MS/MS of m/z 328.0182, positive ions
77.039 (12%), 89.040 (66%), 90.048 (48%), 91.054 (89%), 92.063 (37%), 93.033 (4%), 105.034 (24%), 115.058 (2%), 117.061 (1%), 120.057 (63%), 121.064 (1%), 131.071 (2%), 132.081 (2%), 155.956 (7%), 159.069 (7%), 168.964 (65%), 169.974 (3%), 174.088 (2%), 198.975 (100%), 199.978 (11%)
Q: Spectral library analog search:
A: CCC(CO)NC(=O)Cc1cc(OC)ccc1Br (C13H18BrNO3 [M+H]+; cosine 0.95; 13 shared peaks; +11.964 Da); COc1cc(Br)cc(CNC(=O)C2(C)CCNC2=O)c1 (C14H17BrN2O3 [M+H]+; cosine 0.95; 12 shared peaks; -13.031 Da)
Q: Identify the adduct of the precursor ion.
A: [M+H]+
Q: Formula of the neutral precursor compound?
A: C13H14BrNO4
Q: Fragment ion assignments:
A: 198.975 C8H8BrO+; 91.054 C7H7+; 89.040 C7H5+
Q: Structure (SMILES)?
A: COc1ccc(Br)c(CC(=O)NC2(C(=O)O)CC2)c1
Q: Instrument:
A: Bruker timsTOF Pro 2
Q: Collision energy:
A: 60 eV
Q: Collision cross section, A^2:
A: 161.0
